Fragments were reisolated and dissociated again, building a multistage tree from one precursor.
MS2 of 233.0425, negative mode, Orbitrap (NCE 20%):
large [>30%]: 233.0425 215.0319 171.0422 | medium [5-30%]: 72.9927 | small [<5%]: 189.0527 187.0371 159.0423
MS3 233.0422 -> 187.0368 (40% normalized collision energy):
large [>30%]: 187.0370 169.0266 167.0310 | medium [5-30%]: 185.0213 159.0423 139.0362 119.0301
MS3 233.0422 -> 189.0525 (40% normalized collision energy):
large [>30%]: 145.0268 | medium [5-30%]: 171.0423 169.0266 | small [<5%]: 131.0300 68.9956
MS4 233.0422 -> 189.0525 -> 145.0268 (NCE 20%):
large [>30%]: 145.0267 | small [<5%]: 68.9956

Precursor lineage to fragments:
C10H8F3O3- -(CH2O2)-> C9H6F3O-
C10H8F3O3- -(CO2)-> C9H8F3O- -(C2H4O)-> C7H4F3-
1. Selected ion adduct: [M-H]-
2. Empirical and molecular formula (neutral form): C10H9F3O3
3. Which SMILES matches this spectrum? C(=O)(O)C(O)Cc1cccc(C(F)(F)F)c1
